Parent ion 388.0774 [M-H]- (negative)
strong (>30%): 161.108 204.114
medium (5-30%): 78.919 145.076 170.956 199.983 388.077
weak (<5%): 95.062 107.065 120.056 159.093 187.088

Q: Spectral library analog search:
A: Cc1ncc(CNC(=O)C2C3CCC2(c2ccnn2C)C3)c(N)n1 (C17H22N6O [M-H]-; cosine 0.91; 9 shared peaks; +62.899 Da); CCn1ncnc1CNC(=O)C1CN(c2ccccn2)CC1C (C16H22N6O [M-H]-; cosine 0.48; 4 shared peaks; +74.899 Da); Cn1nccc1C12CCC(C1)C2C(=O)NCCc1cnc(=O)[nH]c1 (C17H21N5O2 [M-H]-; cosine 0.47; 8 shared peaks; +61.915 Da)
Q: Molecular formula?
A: C17H20BrN5O
Q: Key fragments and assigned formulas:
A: 204.114 C11H14N3O-, 199.983 C6H7BrN3-, 161.108 C10H13N2-
Q: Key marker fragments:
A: 78.919 = bromide
Q: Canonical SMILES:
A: Cn1nccc1C12CCC(C1)C2C(=O)NCc1cc(Br)cnc1N
Q: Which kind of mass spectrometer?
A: Bruker timsTOF Pro 2
Q: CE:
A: 40 eV
Q: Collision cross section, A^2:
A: 184.1
